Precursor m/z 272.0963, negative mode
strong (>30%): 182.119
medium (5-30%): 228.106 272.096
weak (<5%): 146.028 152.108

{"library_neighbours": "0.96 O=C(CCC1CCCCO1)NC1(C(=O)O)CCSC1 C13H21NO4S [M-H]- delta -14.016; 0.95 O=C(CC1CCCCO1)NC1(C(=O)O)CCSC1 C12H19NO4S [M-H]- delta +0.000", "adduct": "[M-H]-", "neutral_mass": "273.1035", "formula": "C12H19NO4S", "fragments": "228.106 C11H18NO2S-, 182.119 C10H16NO2-, 152.108 C9H14NO-", "neutral_losses": "CO2 (carbon dioxide) to 228.106", "smiles": "O=C(CCC1CCCO1)NC1(C(=O)O)CCSC1", "instrument": "Bruker timsTOF Pro 2", "collision_energy": "20 eV", "ccs": "179.1"}
